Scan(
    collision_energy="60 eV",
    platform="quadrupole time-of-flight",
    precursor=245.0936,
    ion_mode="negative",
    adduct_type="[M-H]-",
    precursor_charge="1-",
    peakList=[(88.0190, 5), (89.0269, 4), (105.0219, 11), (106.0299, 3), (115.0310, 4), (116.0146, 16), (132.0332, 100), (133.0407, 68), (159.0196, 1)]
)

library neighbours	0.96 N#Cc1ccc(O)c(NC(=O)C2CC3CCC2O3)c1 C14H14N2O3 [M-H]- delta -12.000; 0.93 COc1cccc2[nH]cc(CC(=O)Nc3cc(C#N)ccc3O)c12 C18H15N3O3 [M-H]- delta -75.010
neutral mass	246.1004
candidate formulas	C13H14N2O3 (+1.8 ppm), C8H17F3N2OS (-2.0 ppm), C12H19ClO3 (-5.7 ppm), C7H15N6O2P (+6.0 ppm); 16 CHNOPSFCl formulas within 10 ppm
formula	C13H14N2O3
fragments	133.0407 C7H5N2O-; 132.0332 C7H4N2O-; 116.0146 C7H2NO-; 105.0219 C6H3NO-; 88.0190 C6H2N-
groups	amide, phenol, nitrile, benzene ring
smiles	N#Cc1ccc(O)c(NC(=O)CC2CCCO2)c1
